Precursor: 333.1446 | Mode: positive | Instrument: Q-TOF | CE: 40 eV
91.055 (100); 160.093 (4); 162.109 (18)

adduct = [M+H]+
formula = C15H22F2N2O2S
fragments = 162.109 C8H14F2N+; 160.093 C8H12F2N+; 91.055 C7H7+
diagnostic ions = 91.055 = benzyl/tropylium
name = N-{[1-(2,2-difluoroethyl)piperidin-4-yl]methyl}-1-phenylmethanesulfonamide
smiles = O=S(=O)(Cc1ccccc1)NCC1CCN(CC(F)F)CC1
